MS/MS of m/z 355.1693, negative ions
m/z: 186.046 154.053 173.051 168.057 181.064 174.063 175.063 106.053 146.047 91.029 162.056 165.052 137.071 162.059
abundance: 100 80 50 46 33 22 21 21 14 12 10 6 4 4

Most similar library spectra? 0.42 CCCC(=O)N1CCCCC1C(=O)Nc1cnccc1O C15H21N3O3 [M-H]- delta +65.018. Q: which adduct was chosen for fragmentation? [M-H]-. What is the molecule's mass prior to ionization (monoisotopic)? 356.1761. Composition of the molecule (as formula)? C18H21FN6O. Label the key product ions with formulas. 186.046 C10H5FN3-, 173.051 C10H6FN2-, 168.057 C10H6N3-, 137.071 C7H9N2O-, 91.029 C5H3N2-. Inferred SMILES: COC1CN(Cc2c[nH]nc2-c2ccccc2F)CC1c1cn(C)nn1. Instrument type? Bruker timsTOF Pro 2. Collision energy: 60 eV. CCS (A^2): 179.0.
